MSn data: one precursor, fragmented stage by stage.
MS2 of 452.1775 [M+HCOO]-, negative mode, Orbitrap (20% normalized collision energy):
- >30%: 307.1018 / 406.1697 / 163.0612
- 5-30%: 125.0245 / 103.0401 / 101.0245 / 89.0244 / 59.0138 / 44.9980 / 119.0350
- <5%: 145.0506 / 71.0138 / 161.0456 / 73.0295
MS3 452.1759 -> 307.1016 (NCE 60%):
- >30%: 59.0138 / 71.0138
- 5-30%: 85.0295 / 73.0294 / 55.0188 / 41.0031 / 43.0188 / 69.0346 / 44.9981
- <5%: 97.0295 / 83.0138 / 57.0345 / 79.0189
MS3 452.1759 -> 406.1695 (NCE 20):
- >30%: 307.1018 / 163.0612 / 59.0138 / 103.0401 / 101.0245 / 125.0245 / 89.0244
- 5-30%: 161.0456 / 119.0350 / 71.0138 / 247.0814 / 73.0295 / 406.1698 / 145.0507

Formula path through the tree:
C18H30NO12- -(C6H11NO3)-> C12H19O9-
C18H30NO12- -(CH2O2)-> C17H28NO10-
Provide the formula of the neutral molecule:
C17H29NO10
Structure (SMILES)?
OC1C(OC(C#N)C(C)C)OC(COC2OC(C)C(O)C(O)C2O)C(O)C1O
